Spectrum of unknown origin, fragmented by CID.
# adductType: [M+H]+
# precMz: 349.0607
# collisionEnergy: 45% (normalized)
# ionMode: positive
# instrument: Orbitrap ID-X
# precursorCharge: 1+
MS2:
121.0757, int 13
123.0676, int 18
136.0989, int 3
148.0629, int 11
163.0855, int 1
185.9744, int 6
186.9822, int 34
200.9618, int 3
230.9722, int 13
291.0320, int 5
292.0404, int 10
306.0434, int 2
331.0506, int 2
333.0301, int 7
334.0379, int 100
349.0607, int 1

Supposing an [M+H]+ ion, M works out to 349.0607 - 1.0073 = 348.0534 Da.
Considering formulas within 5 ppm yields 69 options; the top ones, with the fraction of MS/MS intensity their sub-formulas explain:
C13H10FN6O3P -0.5 ppm, 93%
C14H10ClFN6O2 -1.0 ppm, 93%
C11H13FN4O6S -1.6 ppm, 94%
C15H14ClN4O2P -2.5 ppm, 94%
C16H14Cl2N4O -3.0 ppm, 94%
Fragment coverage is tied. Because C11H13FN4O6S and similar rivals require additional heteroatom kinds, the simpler C16H14Cl2N4O is chosen (-3.0 ppm; RDBE 11).
Peak-by-peak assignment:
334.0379 C15H12Cl2N4O+, loss of a methyl radical (CH3)
333.0301 C15H11Cl2N4O+, loss of CH4
186.9822 C7H5Cl2N2+, loss of C9H10N2O
136.0989 C8H12N2+, loss of C8H3Cl2N2O
121.0757 C7H9N2+, loss of C9H6Cl2N2O
Annotation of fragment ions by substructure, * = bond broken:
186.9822 *c1cn2cc(Cl)cc(Cl)c2n1
136.0989 *Nc1ccc(N(C)C)cc1
Structure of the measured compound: 6,8-dichloro-N-[4-(dimethylamino)phenyl]imidazo[1,2-a]pyridine-2-carboxamide, C16H14Cl2N4O, c1cc(NC(=O)c2cn3cc(Cl)cc(Cl)c3n2)ccc1N(C)C.
